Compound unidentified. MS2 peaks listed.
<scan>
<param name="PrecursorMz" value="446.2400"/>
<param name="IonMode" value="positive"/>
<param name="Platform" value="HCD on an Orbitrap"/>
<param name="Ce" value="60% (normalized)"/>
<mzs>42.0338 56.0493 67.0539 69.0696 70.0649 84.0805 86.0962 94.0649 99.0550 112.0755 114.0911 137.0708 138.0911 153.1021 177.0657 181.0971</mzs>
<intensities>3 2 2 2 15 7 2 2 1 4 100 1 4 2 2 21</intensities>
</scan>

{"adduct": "[M+H]+", "formula": "C22H31N5O5", "smiles": "COc1ccc(-c2noc(N3CCC(C(=O)NCCN4CCOCC4)CC3)n2)cc1OC", "name": "1-[3-(3,4-DIMETHOXYPHENYL)-1,2,4-OXADIAZOL-5-YL]-N-[2-(MORPHOLIN-4-YL)ETHYL]PIPERIDINE-4-CARBOXAMIDE"}
